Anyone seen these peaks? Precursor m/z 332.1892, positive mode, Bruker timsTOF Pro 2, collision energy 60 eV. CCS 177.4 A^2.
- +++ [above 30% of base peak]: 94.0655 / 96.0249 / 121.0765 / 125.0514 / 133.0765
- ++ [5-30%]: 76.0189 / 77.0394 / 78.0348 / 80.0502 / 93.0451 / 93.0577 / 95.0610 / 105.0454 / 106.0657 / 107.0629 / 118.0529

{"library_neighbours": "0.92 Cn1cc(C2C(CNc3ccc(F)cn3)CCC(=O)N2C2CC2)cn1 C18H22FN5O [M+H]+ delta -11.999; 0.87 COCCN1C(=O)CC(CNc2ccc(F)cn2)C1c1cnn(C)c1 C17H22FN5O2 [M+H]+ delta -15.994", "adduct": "[M+H]+", "formula": "C17H22FN5O", "fragments": "133.0765 C8H9N2+, 125.0514 C6H6FN2+, 121.0765 C7H9N2+, 96.0249 C5H3FN+, 94.0655 C6H8N+, 93.0451 C5H5N2+", "rdbe": "9", "smiles": "Fc1cccnc1NCC1CCC(=O)N(CC)C1c1cnn(C)c1", "name": "(5R,6S)-1-ethyl-5-{[(3-fluoropyridin-2-yl)amino]methyl}-6-(1-methyl-1H-pyrazol-4-yl)piperidin-2-one"}
